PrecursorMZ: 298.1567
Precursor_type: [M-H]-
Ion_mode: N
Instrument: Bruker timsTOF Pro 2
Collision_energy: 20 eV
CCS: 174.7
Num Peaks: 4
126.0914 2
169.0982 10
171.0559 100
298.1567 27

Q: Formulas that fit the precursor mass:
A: C17H21N3O2 (+2.0 ppm), C14H25ClF3N (+4.1 ppm), C11H23F2N3O4 (-5.6 ppm), C9H26ClN7S (-6.4 ppm); 22 CHNOPSFCl formulas within 10 ppm
Q: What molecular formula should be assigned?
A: C17H21N3O2
Q: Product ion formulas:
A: 171.0559 C10H7N2O-; 169.0982 C8H13N2O2-
Q: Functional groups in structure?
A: urea, benzene ring, indole, morpholine
Q: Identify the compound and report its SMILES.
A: c1(CNC(=O)N2CCOC3(CCC3)C2)cc2ccccc2[nH]1
